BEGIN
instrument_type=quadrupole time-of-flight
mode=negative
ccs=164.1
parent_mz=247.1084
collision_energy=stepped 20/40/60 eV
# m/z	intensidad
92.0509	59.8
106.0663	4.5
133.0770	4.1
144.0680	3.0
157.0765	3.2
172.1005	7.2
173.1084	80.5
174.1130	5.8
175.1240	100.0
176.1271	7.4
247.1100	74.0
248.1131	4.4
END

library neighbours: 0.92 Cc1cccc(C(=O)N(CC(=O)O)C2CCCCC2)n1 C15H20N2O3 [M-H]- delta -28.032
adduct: [M-H]-
formula: C13H16N2O3
smiles: Cc1cccc(C(=O)N(CC(=O)O)CC2CC2)n1
